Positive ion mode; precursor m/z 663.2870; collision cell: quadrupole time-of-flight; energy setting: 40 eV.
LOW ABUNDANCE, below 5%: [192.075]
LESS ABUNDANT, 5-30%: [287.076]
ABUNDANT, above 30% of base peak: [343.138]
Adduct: [2M+Na]+
Formula: C15H20N4O4
Precursor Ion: C30H40N8NaO8+
Fragments: 343.138 C15H20N4NaO4+, 287.076 C11H12N4NaO4+
Groups: amide, morpholine
Smiles: CCC(C)c1cc(C(=O)N2CCOCC2c2nnc(C)o2)on1
